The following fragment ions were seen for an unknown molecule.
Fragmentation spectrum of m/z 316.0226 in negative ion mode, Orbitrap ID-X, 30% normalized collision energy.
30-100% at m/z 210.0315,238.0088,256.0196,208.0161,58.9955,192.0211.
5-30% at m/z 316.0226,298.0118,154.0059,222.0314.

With [M-H]- as the ion type, we get M = 316.0226 + 1.0073 = 317.0299.
Within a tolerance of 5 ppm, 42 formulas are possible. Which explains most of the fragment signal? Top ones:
C13H13ClFNO3S +3.2 ppm, 94%
C12H16NO3PS2 -3.3 ppm, 100%
C13H16ClNO2S2 -3.9 ppm, 100%
Explained-intensity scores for C13H16ClNO2S2 and C12H16NO3PS2 are indistinguishable; the molecular formula is C13H16ClNO2S2 (-3.9 ppm, RDBE 6).
Fragment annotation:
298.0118 C13H13ClNOS2-, loss of water (H2O)
256.0196 C11H11ClNO2S-, loss of C2H4S
238.0088 C11H9ClNOS-, loss of C2H6OS
210.0315 C10H9ClNO2-, loss of C3H6S2
208.0161 C10H7ClNO2-, loss of C3H8S2
192.0211 C10H7ClNO-, loss of C3H8OS2
58.9955 C2H3S-, loss of C11H12ClNO2S
ID: c1ccc(C(=O)NCC2(O)CSCCSC2)cc1Cl  FORMULA: C13H16ClNO2S2
